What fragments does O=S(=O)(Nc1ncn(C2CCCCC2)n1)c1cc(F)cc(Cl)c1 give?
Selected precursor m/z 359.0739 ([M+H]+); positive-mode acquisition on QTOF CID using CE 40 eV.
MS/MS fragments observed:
{83.0866 [27][C6H11+] 84.0440 [379] 128.9910 [95] 136.0439 [30] 146.9982 [38] 156.9961 [23] 171.0127 [323] 176.0497 [30] 184.0077 [51] 192.9528 [89][C6H3ClFO2S+] 199.0074 [102] 203.9682 [23] 210.0105 [22] 211.0187 [296] 213.0347 [21] 258.9858 [173][C8H5ClFN4OS+] 276.9961 [1000][C8H7ClFN4O2S+]}
